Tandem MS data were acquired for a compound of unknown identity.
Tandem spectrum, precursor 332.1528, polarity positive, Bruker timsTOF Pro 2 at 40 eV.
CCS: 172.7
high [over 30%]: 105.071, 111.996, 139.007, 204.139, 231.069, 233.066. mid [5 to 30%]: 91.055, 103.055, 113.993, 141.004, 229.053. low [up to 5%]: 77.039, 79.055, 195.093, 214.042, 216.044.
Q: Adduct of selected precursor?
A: [M+H]+
Q: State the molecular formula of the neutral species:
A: C18H22ClN3O
Q: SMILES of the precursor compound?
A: C1CN(Cc2ccccc2CNc2ncccc2Cl)CCC1O
